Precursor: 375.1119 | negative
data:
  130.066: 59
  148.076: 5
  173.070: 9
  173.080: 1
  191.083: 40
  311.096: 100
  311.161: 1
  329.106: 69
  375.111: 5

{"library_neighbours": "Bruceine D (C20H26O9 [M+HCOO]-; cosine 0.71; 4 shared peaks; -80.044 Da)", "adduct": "[M+HCOO]-", "neutral_mass": "330.1135", "formula": "C18H19ClN2O2", "fragments": "329.106 C18H18ClN2O2-, 311.096 C18H16ClN2O-, 191.083 C10H11N2O2-, 173.070 C10H9N2O-, 130.066 C9H8N-", "groups": "alcohol, urea, benzene ring, aryl chloride", "smiles": "O=C(NCCc1ccccc1Cl)NC1c2ccccc2CC1O", "instrument": "Bruker timsTOF Pro 2", "collision_energy": "20 eV", "ccs": "187.2"}
